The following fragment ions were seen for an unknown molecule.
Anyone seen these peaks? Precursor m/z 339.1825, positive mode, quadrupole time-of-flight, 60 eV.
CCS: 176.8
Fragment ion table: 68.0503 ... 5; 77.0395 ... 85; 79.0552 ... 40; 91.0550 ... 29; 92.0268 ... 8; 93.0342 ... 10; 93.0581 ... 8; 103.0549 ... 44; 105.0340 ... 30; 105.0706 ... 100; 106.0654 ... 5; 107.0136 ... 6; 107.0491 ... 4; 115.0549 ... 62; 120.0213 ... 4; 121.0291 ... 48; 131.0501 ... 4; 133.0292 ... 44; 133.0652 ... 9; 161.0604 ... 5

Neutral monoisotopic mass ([M+H]+): 339.1825 - 1.0073 = 338.1752 Da
Got 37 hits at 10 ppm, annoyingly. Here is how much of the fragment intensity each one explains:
C16H23FN4O3 -0.6 ppm, 99%
C17H27N2O3P -2.1 ppm, 99%
C19H22N4O2 +2.8 ppm, 99%
Rather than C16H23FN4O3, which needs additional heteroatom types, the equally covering C19H22N4O2 is selected (+2.8 ppm, RDBE 11).
Product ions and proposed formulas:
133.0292 C8H5O2+, loss of C11H18N4
121.0291 C7H5O2+, loss of C12H18N4
115.0549 C9H7+, loss of C10H16N4O2
105.0706 C8H9+, loss of C11H14N4O2
105.0340 C7H5O+, loss of C12H18N4O; benzoyl
103.0549 C8H7+, loss of C11H16N4O2
91.0550 C7H7+, loss of C12H16N4O2
79.0552 C6H7+, loss of C13H16N4O2
77.0395 C6H5+, loss of C13H18N4O2; phenyl
Fragmentation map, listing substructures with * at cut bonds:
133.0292 *COc1ccccc1C(*)=O
121.0291 *Oc1ccccc1C(*)=O
79.0552 *c1ccccc1*
77.0395 *c1ccccc1*
Candidate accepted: C=CCOc1ccccc1C(=O)N1CCC(n2cc(C3CC3)nn2)C1, C19H22N4O2.
